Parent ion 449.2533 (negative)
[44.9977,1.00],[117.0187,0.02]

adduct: [M+HCOO]-
neutral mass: 404.2563
candidate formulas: C19H37ClN4O3 (-0.8 ppm), C24H36O5 (-2.9 ppm), C18H34F2N6S (+4.3 ppm); 20 CHNOPSFCl formulas within 5 ppm
formula: C24H36O5
fragments: 44.9977 CHO2-
rdbe: 7
np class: Polyketides; Cyclic polyketides; Monacolins and Monacolin derivatives
name: lovastatin
smiles: CCC(C)C(=O)OC1CC(C)C=C2C=CC(C)C(CCC3CC(O)CC(=O)O3)C21
instrument: Orbitrap ID-X
collision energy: 15% (normalized)
